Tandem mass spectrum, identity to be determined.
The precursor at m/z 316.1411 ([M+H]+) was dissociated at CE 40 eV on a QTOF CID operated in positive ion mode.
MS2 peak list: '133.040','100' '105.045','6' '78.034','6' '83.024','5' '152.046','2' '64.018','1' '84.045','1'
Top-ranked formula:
C15H17N5O3
Common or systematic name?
1-methyl-5-[(2R,6R)-2-methyl-6-(3-methyl-1,2,4-oxadiazol-5-yl)morpholine-4-carbonyl]-1H-pyrrole-2-carbonitrile
Give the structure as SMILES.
n1c(C)noc1C1CN(C(=O)c2ccc(C#N)n2C)CC(C)O1
